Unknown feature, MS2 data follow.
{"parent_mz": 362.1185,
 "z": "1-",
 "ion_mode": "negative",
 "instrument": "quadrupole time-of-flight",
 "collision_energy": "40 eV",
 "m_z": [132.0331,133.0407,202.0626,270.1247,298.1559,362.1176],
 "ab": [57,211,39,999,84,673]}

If [M-H]- is correct, the neutral compound is 362.1185 + 1.0073 = 363.1258 Da.
For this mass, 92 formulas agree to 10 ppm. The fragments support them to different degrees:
C10H21N9O2S2 -0.5 ppm, 100%
C17H21N3O4S +1.4 ppm, 100%
C13H28F2NO2PS2 -2.6 ppm, 100%
C15H26NO5PS -3.2 ppm, 100%
C16H26ClNO4S -3.7 ppm, 100%
Fragments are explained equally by C17H21N3O4S and C10H21N9O2S2; identified formula C17H21N3O4S (+1.4 ppm, RDBE 9).
Explaining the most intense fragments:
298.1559 C17H20N3O2-, loss of sulfur dioxide (O2S)
270.1247 C15H16N3O2-, loss of C2H4O2S
202.0626 C10H8N3O2-, loss of C7H12O2S
133.0407 C7H5N2O-, loss of C10H15NO3S
132.0331 C7H4N2O-, loss of C10H16NO3S
Structural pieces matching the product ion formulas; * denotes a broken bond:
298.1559 *CCN(CC1(*)CCCCC1)C(=O)c1ccc2[nH]c(=O)[nH]c2c1
270.1247 *N(CC1(*)CCCCC1)C(=O)c1ccc2[nH]c(=O)[nH]c2c1
133.0407 *c1ccc2[nH]c(=O)[nH]c2c1
132.0331 *c1ccc2[nH]c(=O)[nH]c2c1
The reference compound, O=C(c1ccc2[nH]c(=O)[nH]c2c1)N1CCS(=O)(=O)C2(CCCCC2)C1, has the formula C17H21N3O4S.
